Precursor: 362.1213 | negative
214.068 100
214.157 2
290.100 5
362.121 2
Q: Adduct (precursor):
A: [M-H]-
Q: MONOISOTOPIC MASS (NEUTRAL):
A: 363.1282
Q: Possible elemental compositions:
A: C19H19F2NO4 (+1.0 ppm), C11H26NO10P (-2.4 ppm), C16H27Cl2N3S (-4.7 ppm), C19H22FNO3S (-5.1 ppm), C12H24F2NO7P (+7.5 ppm); 87 CHNOPSFCl formulas within 10 ppm
Q: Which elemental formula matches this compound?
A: C19H19F2NO4
Q: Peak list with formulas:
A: 290.100 C16H14F2NO2-, 214.068 C10H10F2NO2-
Q: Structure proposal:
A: c1(CN(CCC(=O)O)C(=O)Cc2ccccc2OC)cccc(F)c1F
Q: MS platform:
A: Bruker timsTOF Pro 2
Q: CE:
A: 20 eV
Q: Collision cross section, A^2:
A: 184.8
